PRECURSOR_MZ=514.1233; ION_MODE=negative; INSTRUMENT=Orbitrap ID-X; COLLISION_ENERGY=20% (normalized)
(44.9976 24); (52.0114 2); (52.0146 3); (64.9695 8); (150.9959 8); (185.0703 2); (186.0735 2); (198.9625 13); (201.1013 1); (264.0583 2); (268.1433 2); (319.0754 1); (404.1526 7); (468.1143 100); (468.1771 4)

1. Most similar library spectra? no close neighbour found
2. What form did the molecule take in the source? [M+HCOO]-
3. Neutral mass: 469.1242
4. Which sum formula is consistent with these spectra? C22H23N5O3S2
5. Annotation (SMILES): O=C(CCCc1c[nH]c2ccccc12)N1CCN(S(=O)(=O)c2cccc3nsnc23)CC1
6. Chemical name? 1-[4-(2,1,3-benzothiadiazol-4-ylsulfonyl)piperazin-1-yl]-4-(1H-indol-3-yl)butan-1-one
